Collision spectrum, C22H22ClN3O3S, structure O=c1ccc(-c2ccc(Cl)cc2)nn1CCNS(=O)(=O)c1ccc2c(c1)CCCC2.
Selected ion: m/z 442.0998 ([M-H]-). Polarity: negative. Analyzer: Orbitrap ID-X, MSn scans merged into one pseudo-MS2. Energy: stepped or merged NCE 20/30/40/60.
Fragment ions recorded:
Peak m/z: 41.003 135.001 191.014 192.022 205.017 219.033 442.100
Relative: 40 2 43 5 100 12 6
